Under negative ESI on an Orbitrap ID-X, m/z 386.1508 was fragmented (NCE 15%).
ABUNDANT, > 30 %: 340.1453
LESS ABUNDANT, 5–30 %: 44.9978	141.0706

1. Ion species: [M+HCOO]-
2. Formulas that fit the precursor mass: C22H19N3O (-0.6 ppm), C9H18F3N9O2 (-2.8 ppm), C11H21F6N3O2 (-3.5 ppm), C9H24ClN9OS (+3.8 ppm), C13H28ClN3O3S (-4.1 ppm); 23 CHNOPSFCl formulas within 5 ppm
3. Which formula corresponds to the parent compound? C22H19N3O
4. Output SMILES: Cc1nc2ccc(NC(=O)Cc3cccc4ccccc34)cc2nc1C
